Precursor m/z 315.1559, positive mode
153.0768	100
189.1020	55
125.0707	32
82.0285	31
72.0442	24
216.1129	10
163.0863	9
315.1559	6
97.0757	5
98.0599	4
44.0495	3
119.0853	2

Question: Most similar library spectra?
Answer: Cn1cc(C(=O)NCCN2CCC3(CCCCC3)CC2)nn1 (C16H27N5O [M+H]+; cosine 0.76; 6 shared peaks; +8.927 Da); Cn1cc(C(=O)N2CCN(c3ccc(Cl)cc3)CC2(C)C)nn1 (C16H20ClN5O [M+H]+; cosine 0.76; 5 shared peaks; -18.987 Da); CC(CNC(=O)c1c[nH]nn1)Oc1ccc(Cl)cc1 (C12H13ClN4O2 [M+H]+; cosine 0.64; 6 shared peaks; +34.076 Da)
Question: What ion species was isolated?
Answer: [M+H]+
Question: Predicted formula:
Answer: C15H18N6O2
Question: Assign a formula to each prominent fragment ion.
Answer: 216.1129 C12H14N3O+; 189.1020 C11H13N2O+; 163.0863 C9H11N2O+; 153.0768 C6H9N4O+; 97.0757 C5H9N2+; 72.0442 C3H6NO+; 44.0495 C2H6N+
Question: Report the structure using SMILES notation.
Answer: Cc1nn(CCNC(=O)c2cn(C)nn2)c(C)c1-c1ccco1
Question: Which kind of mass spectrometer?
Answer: Orbitrap ID-X
Question: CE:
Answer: NCE 30%
